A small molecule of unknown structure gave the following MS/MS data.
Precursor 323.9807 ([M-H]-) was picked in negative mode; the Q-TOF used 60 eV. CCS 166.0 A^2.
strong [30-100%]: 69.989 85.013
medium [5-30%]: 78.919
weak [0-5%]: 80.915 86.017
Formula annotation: C12H12BrN3OS. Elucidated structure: CCc1nnsc1C(=O)Nc1ccc(Br)c(C)c1.
